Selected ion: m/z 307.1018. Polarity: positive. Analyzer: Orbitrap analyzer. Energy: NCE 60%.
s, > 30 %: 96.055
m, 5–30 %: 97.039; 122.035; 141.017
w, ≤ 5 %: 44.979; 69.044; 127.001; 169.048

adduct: [M+H]+
formula: C14H15FN4OS
smiles: N(C(=O)NCCCSc1ccc(F)cc1)c1ncccn1
